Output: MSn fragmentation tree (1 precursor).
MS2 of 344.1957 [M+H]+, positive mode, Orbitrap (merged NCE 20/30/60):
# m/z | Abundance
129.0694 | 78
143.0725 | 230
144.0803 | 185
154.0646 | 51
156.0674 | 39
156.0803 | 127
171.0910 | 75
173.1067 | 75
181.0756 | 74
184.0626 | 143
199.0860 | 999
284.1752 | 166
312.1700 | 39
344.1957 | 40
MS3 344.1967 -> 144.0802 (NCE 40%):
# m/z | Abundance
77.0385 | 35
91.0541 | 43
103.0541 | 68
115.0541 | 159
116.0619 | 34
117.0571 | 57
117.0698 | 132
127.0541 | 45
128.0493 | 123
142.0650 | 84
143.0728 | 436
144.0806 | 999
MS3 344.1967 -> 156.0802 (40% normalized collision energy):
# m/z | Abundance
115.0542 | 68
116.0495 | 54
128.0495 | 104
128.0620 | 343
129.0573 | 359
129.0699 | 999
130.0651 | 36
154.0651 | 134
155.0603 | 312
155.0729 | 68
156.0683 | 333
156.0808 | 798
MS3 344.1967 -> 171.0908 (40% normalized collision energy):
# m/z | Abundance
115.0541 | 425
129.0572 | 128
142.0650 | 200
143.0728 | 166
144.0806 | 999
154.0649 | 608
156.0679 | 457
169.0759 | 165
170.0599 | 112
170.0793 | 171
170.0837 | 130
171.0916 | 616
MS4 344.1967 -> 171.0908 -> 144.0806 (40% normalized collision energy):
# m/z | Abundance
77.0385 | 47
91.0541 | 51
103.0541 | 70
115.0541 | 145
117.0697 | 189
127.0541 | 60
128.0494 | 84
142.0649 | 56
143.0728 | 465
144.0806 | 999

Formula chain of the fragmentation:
C19H26N3O3+ -(C9H16N2O3)-> C10H10N+
C19H26N3O3+ -(C8H16N2O3)-> C11H10N+
C19H26N3O3+ -(C8H15NO3)-> C11H11N2+ -(CHN)-> C10H10N+
Q: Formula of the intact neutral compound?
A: C19H25N3O3
Q: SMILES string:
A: COC(=O)C(CC(C)C)NC(=O)N1CCc2c([nH]c3ccccc23)C1
